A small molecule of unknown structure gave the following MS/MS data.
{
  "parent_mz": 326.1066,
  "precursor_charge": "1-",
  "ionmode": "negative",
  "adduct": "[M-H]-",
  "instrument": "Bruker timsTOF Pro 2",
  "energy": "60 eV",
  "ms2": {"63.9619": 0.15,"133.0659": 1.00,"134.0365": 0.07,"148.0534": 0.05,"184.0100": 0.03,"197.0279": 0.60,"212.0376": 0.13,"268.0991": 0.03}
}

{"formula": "C15H21NO5S", "smiles": "CCC(C)N(CC(=O)O)S(=O)(=O)c1ccc2c(c1)CC(C)O2"}
